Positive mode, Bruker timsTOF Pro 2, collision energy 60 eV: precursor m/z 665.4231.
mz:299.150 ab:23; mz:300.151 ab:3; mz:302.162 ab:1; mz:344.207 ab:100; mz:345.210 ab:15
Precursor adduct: [2M+Na]+. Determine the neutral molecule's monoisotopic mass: 321.2165. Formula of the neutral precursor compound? C16H27N5O2. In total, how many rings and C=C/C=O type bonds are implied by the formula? 6. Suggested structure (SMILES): Cc1c(C(=O)N2CCCC(NC(=O)N(C)C)C2)cnn1C(C)C. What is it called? 3,3-dimethyl-1-{1-[5-methyl-1-(propan-2-yl)-1H-pyrazole-4-carbonyl]piperidin-3-yl}urea.
